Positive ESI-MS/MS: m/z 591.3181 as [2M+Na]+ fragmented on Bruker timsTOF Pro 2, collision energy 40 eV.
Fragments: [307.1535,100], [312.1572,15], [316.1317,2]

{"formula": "C16H20N4O", "rdbe": "9", "groups": "urea, benzene ring, pyrazole", "smiles": "CC(c1ccccc1)N(CC1CC1)C(=O)Nc1cn[nH]c1"}
